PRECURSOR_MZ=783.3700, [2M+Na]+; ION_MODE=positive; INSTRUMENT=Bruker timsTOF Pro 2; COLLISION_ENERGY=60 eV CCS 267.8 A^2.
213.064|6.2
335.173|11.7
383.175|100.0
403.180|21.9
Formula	C20H26F2N2O3
Precursor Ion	C40H52F4N4NaO6+
Fragments	335.173 C19H24N2NaO2+
Smiles	COc1ccc(CNC(=O)N2CC3(CC=CC3)C2C(C)C)cc1OC(F)F
